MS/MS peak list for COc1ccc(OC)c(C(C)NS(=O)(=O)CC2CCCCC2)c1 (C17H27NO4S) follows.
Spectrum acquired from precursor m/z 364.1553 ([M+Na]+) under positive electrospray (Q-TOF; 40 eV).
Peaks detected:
No.,Product m/z,rel. int.,Ion
1,165.0908,100,C10H13O2+
2,150.0683,95,C9H10O2+
3,135.0817,11,C9H11O+
4,105.0700,9,C8H9+
5,182.1002,8,
6,135.0468,3,C5H11O2S+
7,105.0653,3,
8,137.0478,2,
9,120.0578,2,C8H8O+
CCS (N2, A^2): 189.0
